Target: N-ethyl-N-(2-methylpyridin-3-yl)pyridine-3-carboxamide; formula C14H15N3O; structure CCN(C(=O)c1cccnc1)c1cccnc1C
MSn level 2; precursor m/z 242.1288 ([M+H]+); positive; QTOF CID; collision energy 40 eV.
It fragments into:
over 30%: 105.045 [C6H5N2+]
5 to 30%: 78.034 [C5H4N+] 121.076 [C7H9N2+]
up to 5%: 80.050 [C5H6N+] 93.058 [C6H7N+] 108.045 [C6H6NO+] 110.060 133.076 [C8H9N2+] 184.087 [C11H10N3+]
Collision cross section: 157.0
